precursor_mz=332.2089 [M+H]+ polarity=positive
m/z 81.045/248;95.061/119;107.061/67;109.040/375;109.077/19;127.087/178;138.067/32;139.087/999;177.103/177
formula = C17H25N5O2
precursor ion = C17H26N5O2+
groups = amide; methoxy; pyrazole
smiles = COCCn1cc(CNC(=O)c2cnn(C3CCCC3)c2C)cn1
instrument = Bruker timsTOF Pro 2
collision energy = 40 eV
ccs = 193.7
